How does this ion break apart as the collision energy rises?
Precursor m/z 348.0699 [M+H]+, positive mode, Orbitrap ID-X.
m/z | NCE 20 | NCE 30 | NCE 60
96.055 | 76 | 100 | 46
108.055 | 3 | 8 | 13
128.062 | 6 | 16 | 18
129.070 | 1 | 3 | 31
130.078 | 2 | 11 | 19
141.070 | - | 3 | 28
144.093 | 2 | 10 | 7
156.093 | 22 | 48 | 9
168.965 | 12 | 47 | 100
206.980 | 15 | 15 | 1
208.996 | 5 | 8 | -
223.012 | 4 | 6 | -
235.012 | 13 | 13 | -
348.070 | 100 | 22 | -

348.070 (C16H19BrN3O+) rules the low-energy spectrum, and 168.965 (C7H6Br+) rules the high-energy one.
Fragments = 235.012 C12H12Br+, 206.980 C10H8Br+, 168.965 C7H6Br+, 156.093 C12H12+, 141.070 C11H9+, 130.078 C10H10+, 129.070 C10H9+, 108.055 C5H6N3+
Formula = C16H18BrN3O
Smiles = Brc1cccc(C2(CNc3ncccn3)CCOCC2)c1
